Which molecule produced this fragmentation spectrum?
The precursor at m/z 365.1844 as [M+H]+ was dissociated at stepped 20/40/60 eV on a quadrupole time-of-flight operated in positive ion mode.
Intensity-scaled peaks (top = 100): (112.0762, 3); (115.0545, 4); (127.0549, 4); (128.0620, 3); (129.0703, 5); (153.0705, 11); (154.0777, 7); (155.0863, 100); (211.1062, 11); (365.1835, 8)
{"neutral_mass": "364.1762", "formula": "C20H23F3N2O", "smiles": "CC(c1cccc2ccccc12)N1CCC(C(=O)NCC(F)(F)F)CC1"}
